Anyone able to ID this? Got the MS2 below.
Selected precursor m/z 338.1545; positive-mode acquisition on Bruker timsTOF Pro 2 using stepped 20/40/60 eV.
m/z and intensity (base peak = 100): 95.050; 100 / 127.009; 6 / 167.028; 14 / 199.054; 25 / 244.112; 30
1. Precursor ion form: [M+H]+
2. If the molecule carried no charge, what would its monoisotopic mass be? 337.1460
3. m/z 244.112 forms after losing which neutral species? C6H6O
4. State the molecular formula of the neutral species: C16H23N3O3S
5. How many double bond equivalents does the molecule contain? 7
6. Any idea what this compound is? N-[2-(dimethylamino)ethyl]-2-(methoxymethyl)-N-[(5-methylfuran-2-yl)methyl]-1,3-thiazole-4-carboxamide
7. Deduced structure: COCc1nc(C(=O)N(CCN(C)C)Cc2ccc(C)o2)cs1
